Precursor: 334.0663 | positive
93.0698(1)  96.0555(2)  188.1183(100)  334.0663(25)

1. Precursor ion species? [M+H]+
2. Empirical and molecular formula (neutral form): C14H16BrN5
3. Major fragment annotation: 188.1183 C11H14N3+
4. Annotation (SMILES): Brc1cnn(C2CC3CCC(C2)N3c2ncccn2)c1
5. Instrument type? Orbitrap ID-X
6. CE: 20% (normalized)
